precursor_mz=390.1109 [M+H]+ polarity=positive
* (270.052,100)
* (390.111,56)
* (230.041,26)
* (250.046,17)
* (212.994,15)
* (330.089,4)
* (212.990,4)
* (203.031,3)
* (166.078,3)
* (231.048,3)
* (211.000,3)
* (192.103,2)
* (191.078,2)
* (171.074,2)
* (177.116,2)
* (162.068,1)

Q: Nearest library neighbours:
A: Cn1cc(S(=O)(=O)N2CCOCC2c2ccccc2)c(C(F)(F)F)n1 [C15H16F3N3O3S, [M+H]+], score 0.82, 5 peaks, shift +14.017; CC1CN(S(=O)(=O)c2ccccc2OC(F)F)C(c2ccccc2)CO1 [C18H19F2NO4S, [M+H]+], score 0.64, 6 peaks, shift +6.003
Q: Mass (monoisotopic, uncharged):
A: 389.1021
Q: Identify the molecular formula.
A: C16H18F3N3O3S
Q: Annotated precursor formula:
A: C16H19F3N3O3S+
Q: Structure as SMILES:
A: CC1CN(S(=O)(=O)c2cn(C)nc2C(F)(F)F)C(c2ccccc2)CO1
Q: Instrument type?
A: Bruker timsTOF Pro 2
Q: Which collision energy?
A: 20 eV
Q: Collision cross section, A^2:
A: 188.0
